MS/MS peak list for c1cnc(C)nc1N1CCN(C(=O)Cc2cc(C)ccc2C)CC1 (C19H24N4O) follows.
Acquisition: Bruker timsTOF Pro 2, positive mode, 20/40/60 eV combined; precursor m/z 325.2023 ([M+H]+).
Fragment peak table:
strong (>30%): 325.203 [C19H25N4O+]
medium (5-30%): 136.088 [C7H10N3+] 179.130 [C9H15N4+] 119.086 [C9H11+] 216.139 [C14H18NO+] 109.077 [C6H9N2+]
weak (<5%): 186.092 [C12H12NO+] 95.061 [C5H7N2+] 110.072 [C5H8N3+] 123.079 91.055 [C7H7+] 145.102 94.053 [C5H6N2+]
Ion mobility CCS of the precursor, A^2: 180.1
